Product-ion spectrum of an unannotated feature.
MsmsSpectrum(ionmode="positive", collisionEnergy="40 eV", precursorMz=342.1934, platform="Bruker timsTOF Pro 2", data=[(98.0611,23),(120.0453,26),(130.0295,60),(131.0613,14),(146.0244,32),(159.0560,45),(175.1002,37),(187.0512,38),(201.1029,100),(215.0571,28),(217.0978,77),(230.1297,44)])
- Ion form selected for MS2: [M+H]+
- Monoisotopic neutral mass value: 341.1852
- Which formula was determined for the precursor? C18H24N5O2+
- Fragment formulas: 217.0978 C12H13N2O2+; 201.1029 C12H13N2O+; 187.0512 C10H7N2O2+; 159.0560 C9H7N2O+; 130.0295 C8H4NO+
- What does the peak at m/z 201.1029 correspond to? C12H13N2O+
- How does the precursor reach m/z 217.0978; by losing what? C6H11N3
- Suggest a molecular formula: C18H23N5O2
- From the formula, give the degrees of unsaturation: 10
- What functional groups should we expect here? amide, benzene ring, pyrrolidine
- Any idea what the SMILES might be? CC(C)(C)n1cc(C(=O)Nc2ccc(C(=O)N3CCCC3)cc2)nn1
